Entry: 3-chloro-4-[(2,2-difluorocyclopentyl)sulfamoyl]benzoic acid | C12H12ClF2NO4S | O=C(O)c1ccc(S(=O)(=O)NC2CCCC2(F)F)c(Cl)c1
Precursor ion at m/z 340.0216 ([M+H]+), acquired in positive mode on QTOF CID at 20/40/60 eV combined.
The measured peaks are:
340.0230 [13] [C12H13ClF2NO4S+]; 320.0152 [3] [C12H12ClFNO4S+]; 300.0095 [14] [C12H11ClNO4S+]; 235.9790 [3] [C7H7ClNO4S+]; 218.9523 [53] [C7H4ClO4S+]; 182.9963 [10]; 154.9901 [48]; 136.9796 [3]; 126.9950 [5] [C6H4ClO+]; 120.0625 [2] [C5H8F2N+];
108.9847 [4]; 102.0720 [15] [C5H9FN+]; 99.0002 [100]; 85.0458 [3] [C5H6F+]; 82.0655 [6] [C5H8N+]; 72.9849 [10]
CCS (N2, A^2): 167.0
